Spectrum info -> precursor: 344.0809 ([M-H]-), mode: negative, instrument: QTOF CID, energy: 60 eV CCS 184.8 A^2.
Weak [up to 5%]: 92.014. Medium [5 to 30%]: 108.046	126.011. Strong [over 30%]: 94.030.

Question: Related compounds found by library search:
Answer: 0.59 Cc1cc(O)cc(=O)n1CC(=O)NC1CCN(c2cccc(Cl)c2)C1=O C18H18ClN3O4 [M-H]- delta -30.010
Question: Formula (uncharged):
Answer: C17H16ClN3O3
Question: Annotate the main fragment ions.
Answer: 126.011 C6H5ClN-; 108.046 C6H6NO-; 94.030 C5H4NO-
Question: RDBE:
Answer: 11
Question: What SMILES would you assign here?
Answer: O=C(Cn1ccccc1=O)NC1CCN(c2cccc(Cl)c2)C1=O
